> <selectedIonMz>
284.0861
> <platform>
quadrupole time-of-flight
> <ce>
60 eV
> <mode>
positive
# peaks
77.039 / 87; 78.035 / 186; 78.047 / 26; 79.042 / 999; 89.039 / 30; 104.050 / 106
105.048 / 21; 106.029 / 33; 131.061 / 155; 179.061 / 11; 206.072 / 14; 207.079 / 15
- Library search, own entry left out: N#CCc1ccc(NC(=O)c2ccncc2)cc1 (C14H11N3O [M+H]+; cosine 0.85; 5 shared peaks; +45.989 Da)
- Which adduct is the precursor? [M+H]+
- Elemental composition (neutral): C15H13N3OS
- What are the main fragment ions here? 131.061 C8H7N2+; 79.042 C5H5N+; 78.035 C5H4N+
- Characteristic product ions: 77.039 = phenyl
- Proposed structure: CSCc1cccc(-c2noc(-c3ccncc3)n2)c1
